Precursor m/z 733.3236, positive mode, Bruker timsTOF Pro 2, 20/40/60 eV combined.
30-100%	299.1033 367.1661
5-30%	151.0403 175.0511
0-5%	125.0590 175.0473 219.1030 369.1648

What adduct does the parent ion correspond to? [2M+H]+
Neutral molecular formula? C21H22N2O4
Main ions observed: 367.1661 C21H23N2O4+, 299.1033 C16H15N2O4+, 151.0403 C8H7O3+
Tentative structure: COc1cc(C(=O)Nc2ccc3c(c2)C(=O)NC3)ccc1OC1CCCC1
